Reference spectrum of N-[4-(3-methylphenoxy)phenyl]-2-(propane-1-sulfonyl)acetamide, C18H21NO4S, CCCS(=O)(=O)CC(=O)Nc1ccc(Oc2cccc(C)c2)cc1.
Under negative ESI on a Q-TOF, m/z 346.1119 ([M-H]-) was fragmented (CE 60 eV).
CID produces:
# MAJOR [over 30%]
78.986 [CH3O2S-]
# MODERATE [5 to 30%]
63.963 [O2S-]	77.978 [CH2O2S-]
# MINOR [up to 5%]
93.001 [C2H5O2S-]	103.957 [C2O3S-]	107.038 [C6H5NO-]
